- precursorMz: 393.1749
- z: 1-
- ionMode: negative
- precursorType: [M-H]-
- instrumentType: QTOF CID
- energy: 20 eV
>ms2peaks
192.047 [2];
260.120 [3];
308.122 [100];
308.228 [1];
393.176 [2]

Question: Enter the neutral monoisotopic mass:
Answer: 394.1816
Question: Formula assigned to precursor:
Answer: C19H23F2N4O3-
Question: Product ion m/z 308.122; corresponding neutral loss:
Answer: C4H7NO
Question: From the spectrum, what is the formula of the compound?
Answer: C19H24F2N4O3
Question: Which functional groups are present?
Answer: amide; lactam; urea; benzene ring; pyrrolidine; aryl fluoride
Question: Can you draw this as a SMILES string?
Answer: C1CC(C(=O)NC2CCN(c3c(F)cccc3F)C2=O)N(C(=O)NC(C)C)C1
